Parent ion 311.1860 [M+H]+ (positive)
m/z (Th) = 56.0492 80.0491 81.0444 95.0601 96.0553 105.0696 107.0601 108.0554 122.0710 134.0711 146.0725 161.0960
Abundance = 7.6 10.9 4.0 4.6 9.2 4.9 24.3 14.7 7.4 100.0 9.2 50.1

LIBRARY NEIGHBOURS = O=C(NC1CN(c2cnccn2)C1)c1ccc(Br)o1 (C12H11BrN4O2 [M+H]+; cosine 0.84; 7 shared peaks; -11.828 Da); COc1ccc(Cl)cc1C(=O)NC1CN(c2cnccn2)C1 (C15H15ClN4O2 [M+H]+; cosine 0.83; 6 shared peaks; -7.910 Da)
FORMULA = C18H22N4O
SMILES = CC(C)(C)c1ccc(C(=O)N2CC(Nc3ccncn3)C2)cc1
INSTRUMENT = Orbitrap ID-X
COLLISION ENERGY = NCE 60
